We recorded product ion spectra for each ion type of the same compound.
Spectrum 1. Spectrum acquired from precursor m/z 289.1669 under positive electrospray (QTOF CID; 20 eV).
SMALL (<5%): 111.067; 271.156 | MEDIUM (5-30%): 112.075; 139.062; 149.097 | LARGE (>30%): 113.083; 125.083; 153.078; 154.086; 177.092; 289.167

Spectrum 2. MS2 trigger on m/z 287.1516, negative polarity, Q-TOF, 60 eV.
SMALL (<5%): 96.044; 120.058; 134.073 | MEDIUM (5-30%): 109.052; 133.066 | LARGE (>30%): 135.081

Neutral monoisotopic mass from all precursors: 288.1596 from 289.1669 as [M+H]+, 288.1589 from 287.1516 as [M-H]-.
MolecularFormula: C15H20N4O2
Formula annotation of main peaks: from the [M-H]- precursor, 135.081 C9H11O-; 133.066 C9H9O-; 109.052 C4H5N4-
Annotation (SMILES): Cc1cc(C)c(OCC(=O)Nc2nc(C)nn2C)c(C)c1
